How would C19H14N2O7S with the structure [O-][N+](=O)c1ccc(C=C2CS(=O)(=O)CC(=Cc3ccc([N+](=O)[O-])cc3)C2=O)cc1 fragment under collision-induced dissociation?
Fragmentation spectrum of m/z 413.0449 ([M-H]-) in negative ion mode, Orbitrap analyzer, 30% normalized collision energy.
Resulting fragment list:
**TALL (> 30 %)** 349.081
**MEDIUM (5–30 %)** 122.024	148.040	321.086	334.058
**SHORT (≤ 5 %)** 45.993	160.040	174.055	176.035	226.050	304.060	319.082	333.050	335.066
